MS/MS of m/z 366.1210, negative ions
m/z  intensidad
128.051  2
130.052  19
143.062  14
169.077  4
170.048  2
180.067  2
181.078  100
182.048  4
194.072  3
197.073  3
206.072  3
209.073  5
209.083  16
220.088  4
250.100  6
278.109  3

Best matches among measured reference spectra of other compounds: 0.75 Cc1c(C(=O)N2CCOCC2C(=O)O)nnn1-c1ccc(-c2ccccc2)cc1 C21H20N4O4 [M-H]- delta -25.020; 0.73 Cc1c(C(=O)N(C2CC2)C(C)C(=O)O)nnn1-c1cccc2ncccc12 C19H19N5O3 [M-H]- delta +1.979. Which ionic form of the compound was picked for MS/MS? [M-H]-. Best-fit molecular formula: C18H17N5O4. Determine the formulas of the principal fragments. 209.083 C12H9N4-, 194.072 C12H8N3-, 130.052 C5H8NO3-. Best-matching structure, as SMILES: Cc1c(C(=O)N2CCOC(C(=O)O)C2)nnn1-c1cccc2cccnc12. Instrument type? Bruker timsTOF Pro 2. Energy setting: 40 eV. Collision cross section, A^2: 186.9.
